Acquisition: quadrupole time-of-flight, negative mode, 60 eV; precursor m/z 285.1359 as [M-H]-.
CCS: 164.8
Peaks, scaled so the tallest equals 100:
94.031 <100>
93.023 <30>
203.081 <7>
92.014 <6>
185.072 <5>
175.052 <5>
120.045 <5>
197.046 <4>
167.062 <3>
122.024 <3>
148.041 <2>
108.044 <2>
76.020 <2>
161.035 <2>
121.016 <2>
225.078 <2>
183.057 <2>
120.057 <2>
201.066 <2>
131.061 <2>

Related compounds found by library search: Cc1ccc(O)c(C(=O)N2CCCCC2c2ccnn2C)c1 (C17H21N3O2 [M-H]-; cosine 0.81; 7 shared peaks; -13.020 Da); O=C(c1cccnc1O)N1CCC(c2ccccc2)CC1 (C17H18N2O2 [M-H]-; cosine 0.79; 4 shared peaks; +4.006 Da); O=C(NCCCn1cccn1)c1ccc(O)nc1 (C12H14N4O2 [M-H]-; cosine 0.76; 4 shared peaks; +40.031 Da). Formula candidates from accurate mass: C15H18N4O2 (+0.7 ppm), C12H22ClF3N2 (+2.8 ppm), C13H23N2O3P (-5.1 ppm), C8H15FN10O (+6.1 ppm), C13H17F3N4 (+9.2 ppm); 24 CHNOPSFCl formulas within 10 ppm. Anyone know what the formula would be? C15H18N4O2. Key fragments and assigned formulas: 203.081 C11H11N2O2-; 94.031 C5H4NO-; 92.014 C5H2NO-. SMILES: Cn1nccc1C1CCCCN1C(=O)c1ccc[nH]c1=O.
